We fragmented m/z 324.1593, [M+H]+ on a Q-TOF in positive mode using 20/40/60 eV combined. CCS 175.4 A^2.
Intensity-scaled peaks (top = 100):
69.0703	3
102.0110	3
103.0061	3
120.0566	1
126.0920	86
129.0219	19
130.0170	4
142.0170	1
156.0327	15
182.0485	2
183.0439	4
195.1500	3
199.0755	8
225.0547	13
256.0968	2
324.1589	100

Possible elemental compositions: C11H23FN5O3P (-0.7 ppm), C8H21F4N7S (+1.5 ppm), C15H22ClN5O (+2.3 ppm); 33 CHNOPSFCl formulas within 10 ppm. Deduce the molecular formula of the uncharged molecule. C15H22ClN5O. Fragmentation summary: 225.0547 C9H10ClN4O+, 199.0755 C8H12ClN4+, 195.1500 C11H19N2O+, 183.0439 C7H8ClN4+, 156.0327 C6H7ClN3+, 130.0170 C4H5ClN3+, 126.0920 C7H12NO+. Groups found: urea; piperazine; pyrimidine; aryl chloride. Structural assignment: C1CN(C(=O)N(C)C2CCCC2)CCN1c1ncncc1Cl. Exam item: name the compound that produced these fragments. 4-(5-chloropyrimidin-4-yl)-N-cyclopentyl-N-methylpiperazine-1-carboxamide.
